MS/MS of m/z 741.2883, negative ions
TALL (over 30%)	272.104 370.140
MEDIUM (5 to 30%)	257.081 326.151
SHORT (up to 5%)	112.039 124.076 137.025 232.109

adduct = [2M-H]-
formula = C19H21N3O5
smiles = Cc1oc(CN(C)C(=O)C2CC(=O)N(Cc3ccccn3)C2)cc1C(=O)O
instrument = Bruker timsTOF Pro 2
collision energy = stepped 20/40/60 eV
ccs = 263.6
